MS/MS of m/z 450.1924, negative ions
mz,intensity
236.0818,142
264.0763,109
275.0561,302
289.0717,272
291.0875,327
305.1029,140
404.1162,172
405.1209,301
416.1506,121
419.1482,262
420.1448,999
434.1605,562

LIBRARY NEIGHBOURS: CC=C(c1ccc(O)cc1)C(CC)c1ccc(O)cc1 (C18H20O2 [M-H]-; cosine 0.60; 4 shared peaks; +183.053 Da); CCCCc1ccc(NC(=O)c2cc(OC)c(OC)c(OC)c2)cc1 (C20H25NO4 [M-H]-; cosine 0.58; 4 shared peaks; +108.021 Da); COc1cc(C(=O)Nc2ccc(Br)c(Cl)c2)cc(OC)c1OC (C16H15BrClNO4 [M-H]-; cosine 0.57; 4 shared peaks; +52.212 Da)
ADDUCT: [M-H]-
NEUTRAL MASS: 451.2008
FORMULA: C27H25N5O2
FRAGMENTS: 434.1605 C26H20N5O2-, 420.1448 C25H18N5O2-, 419.1482 C26H19N4O2-, 416.1506 C26H18N5O-, 305.1029 C17H13N4O2-, 291.0875 C16H11N4O2-, 289.0717 C16H9N4O2-
SMILES: COc1ccc2c(Nc3cc(NC(=O)c4cccc(C(C)(C)C#N)c4)ccc3C)ncnc2c1
INSTRUMENT: Orbitrap ID-X
COLLISION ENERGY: NCE 60%
